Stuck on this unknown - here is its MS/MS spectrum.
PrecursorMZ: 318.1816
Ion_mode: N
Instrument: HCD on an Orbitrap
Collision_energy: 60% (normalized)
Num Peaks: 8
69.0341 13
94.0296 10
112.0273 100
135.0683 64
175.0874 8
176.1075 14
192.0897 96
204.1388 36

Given [M-H]-, one obtains M = 318.1816 + 1.0073 = 319.1889 Da.
Candidate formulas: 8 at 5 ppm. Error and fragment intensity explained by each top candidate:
C11H26N7O2P +1.0 ppm, 98%
C17H25N3O3 -2.2 ppm, 100%
C10H22FN9O2 +2.6 ppm, 98%
Parsimony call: C17H25N3O3 (-2.2 ppm, RDBE 7) beats C11H26N7O2P, which covers the fragments equally but needs more heteroatom kinds.
Formulas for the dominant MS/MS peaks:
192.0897 C10H12N2O2-, loss of C7H12NO
175.0874 C10H11N2O-, loss of C7H13NO2
135.0683 C8H9NO-, loss of C9H15N2O2
112.0273 C4H4N2O2-, loss of C13H20NO
94.0296 C5H4NO-, loss of C12H20N2O2
Correct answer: CCc1cc(C(=O)N(CC(=O)NC)CC2CCC2)cn(C)c1=O with formula C17H25N3O3
